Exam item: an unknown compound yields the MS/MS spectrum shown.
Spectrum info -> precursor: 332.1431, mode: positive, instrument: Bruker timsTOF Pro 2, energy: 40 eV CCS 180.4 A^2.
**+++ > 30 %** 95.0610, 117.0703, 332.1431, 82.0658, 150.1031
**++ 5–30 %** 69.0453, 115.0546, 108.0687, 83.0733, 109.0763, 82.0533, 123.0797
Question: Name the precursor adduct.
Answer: [M+H]+
Question: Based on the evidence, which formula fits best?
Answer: C17H21N3O2S
Question: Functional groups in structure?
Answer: sulfonamide; benzene ring; piperidine; imidazole
Question: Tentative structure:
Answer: O=S(=O)(c1ccc2c(c1)CCC2)N1CCC(c2ncc[nH]2)CC1
Question: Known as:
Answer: 1-(2,3-dihydro-1H-indene-5-sulfonyl)-4-(1H-imidazol-2-yl)piperidine
